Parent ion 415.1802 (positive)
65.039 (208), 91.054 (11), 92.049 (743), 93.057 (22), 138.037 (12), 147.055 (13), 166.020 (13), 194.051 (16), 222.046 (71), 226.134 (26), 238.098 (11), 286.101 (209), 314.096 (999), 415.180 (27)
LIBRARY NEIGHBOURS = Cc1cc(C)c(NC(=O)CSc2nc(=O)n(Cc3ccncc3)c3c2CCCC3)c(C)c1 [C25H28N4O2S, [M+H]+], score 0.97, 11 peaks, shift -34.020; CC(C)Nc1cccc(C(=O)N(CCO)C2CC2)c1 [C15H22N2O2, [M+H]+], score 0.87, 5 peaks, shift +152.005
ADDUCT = [M+H]+
NEUTRAL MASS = 414.1726
CANDIDATE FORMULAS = C14H26N10OS2 (-0.8 ppm), C21H26N4O3S (+0.9 ppm), C23H27ClN2O3 (+4.6 ppm); 70 CHNOPSFCl formulas within 5 ppm
FORMULA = C21H26N4O3S
PRECURSOR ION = C21H27N4O3S+
GROUPS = amide, thioether, pyridine, pyrimidine
SMILES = O=C(CSc1nc(=O)n(Cc2ccncc2)c2c1CCCC2)NCC1CCCO1
INSTRUMENT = Orbitrap ID-X, MSn scans merged into one pseudo-MS2
COLLISION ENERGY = merged NCE 15/20/40/60
